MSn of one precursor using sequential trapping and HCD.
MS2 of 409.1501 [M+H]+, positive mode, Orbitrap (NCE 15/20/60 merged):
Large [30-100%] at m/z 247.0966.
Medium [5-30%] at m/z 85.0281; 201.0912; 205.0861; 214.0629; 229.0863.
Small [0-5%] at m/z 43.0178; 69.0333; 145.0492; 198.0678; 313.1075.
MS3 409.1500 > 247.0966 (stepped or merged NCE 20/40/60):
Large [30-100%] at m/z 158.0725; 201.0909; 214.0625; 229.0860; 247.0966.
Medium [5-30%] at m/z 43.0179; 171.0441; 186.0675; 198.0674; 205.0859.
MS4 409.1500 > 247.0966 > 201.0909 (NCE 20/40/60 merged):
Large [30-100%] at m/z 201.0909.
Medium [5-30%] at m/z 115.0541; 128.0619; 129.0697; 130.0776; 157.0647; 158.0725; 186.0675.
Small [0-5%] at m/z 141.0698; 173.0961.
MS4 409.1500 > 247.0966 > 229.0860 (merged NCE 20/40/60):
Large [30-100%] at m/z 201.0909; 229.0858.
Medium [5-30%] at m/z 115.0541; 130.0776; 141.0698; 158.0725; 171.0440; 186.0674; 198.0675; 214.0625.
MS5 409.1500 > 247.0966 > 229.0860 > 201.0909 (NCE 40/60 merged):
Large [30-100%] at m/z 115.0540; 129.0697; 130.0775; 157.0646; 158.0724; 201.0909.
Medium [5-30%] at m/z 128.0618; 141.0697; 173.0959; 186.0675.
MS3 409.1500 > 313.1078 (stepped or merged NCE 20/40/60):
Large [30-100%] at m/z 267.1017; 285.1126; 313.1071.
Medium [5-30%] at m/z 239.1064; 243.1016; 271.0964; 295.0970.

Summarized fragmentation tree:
C20H25O9+ -(C6H10O5)-> C14H15O4+ -(CH2O2)-> C13H13O2+
C20H25O9+ -(C6H10O5)-> C14H15O4+ -(H2O)-> C14H13O3+ -(CO)-> C13H13O2+
C20H25O9+ -(C2H8O4)-> C18H17O5+
Give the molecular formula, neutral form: C20H24O9. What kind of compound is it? Organooxygen compounds. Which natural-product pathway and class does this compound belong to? Polyketides > Naphthalenes > Naphthalenes and derivatives. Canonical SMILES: COc1cc(OC2OC(CO)C(O)C(O)C2O)c2c(O)c(C(C)=O)c(C)cc2c1. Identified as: Torachrysone 8-O-Glucoside. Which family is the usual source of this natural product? Polygonaceae.
